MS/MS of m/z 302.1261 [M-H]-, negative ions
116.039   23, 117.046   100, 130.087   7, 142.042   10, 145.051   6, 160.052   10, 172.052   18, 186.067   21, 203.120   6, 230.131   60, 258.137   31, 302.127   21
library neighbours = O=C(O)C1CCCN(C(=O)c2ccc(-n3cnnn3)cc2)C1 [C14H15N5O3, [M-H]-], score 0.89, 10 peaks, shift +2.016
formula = C14H17N5O3
smiles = CC(C)CC(NC(=O)c1ccc(-n2cnnn2)cc1)C(=O)O
instrument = Bruker timsTOF Pro 2
collision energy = 20/40/60 eV combined
ccs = 178.6
